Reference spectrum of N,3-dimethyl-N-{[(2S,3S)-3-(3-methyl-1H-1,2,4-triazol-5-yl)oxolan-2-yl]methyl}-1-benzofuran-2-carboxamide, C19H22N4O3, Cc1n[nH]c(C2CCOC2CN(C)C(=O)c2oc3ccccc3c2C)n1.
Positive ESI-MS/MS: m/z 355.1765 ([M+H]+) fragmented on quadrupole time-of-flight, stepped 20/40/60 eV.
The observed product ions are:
strong (>30%): 159.045 166.098 355.177
medium (5-30%): 103.055 124.088 136.088 138.103 164.082 223.120
weak (<5%): 77.039 122.072 131.050 148.087 190.087 195.125
